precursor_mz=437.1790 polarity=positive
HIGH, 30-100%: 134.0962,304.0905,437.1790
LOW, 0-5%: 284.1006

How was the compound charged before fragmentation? [M+H]+
Candidate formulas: C19H28N6O2S2 (+0.5 ppm), C18H36Cl2FO4P (+1.1 ppm), C21H23F3N4O3 (-1.2 ppm), C20H30F2O6S (-3.2 ppm); 101 CHNOPSFCl formulas within 5 ppm
From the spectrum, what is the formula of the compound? C21H23F3N4O3
Assign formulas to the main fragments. 304.0905 C12H13F3N3O3+, 134.0962 C9H12N+
Which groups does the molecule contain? amide; lactam; benzene ring; piperidine; trifluoromethyl
Proposed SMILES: Cc1ccc(N2CC(C(=O)N3CCC(c4nnc(C(F)(F)F)o4)CC3)CC2=O)cc1C
MS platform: Orbitrap ID-X
Collision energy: 20% (normalized)
